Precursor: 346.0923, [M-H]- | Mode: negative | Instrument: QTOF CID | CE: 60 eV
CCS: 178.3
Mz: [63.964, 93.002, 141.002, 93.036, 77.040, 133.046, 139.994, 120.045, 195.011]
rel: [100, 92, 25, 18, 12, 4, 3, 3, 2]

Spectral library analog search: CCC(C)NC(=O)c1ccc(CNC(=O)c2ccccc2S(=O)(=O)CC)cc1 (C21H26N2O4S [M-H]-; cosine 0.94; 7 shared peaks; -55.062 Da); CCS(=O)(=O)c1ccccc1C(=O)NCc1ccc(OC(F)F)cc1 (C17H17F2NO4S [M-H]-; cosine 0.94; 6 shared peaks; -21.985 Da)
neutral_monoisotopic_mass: 347.0991
Identify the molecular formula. C18H18FNO3S
Please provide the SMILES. CCS(=O)(=O)c1ccccc1C(=O)NC1CCc2cc(F)ccc21
